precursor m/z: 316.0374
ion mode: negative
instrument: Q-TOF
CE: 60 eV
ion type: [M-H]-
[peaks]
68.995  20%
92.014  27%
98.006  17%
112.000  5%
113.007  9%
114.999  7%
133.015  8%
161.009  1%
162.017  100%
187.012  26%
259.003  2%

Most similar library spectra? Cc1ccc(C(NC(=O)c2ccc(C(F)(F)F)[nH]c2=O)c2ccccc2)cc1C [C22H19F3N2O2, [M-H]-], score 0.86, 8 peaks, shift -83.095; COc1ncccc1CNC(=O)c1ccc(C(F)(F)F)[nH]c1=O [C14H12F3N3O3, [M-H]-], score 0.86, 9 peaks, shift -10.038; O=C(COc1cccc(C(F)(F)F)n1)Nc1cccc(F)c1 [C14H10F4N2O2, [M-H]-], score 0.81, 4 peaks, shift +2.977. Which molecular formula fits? C12H10F3N3O2S. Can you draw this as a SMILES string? Cc1csc(CNC(=O)c2ccc(C(F)(F)F)[nH]c2=O)n1.
